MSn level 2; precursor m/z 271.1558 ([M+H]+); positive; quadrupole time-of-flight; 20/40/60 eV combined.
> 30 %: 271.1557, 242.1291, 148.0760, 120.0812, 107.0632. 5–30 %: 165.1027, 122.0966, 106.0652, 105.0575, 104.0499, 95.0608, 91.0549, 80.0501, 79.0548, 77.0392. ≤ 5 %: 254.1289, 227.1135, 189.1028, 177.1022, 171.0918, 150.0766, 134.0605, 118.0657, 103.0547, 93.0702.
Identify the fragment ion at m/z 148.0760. C9H10NO+
Single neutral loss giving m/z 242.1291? CH3N
Motif-indicating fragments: 77.0392 = phenyl
Molecular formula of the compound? C15H18N4O
Calc. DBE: 9
Best-matching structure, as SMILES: CN(C)c1cccc(C(=O)N2CCc3nc[nH]c3C2)c1
Compound: 3-{3H,4H,5H,6H,7H-imidazo[4,5-c]pyridine-5-carbonyl}-N,N-dimethylaniline
